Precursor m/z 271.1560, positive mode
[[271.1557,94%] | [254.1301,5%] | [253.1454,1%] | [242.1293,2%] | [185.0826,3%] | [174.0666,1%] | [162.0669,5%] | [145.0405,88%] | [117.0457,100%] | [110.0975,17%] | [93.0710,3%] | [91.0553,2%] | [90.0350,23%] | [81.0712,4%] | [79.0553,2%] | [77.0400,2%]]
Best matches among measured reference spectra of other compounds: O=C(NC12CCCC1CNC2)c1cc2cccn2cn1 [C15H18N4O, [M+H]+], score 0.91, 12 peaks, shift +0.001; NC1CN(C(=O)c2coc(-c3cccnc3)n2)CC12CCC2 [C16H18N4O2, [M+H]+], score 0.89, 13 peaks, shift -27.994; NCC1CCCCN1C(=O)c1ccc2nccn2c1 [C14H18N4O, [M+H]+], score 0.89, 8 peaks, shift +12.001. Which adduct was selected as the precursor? [M+H]+. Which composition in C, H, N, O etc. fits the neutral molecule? C15H18N4O. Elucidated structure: NC1CN(C(=O)c2cc3cccn3cn2)CC12CCC2. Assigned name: 6-{pyrrolo[1,2-c]pyrimidine-3-carbonyl}-6-azaspiro[3.4]octan-8-amine. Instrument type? Bruker timsTOF Pro 2. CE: 20/40/60 eV combined. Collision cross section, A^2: 163.2.
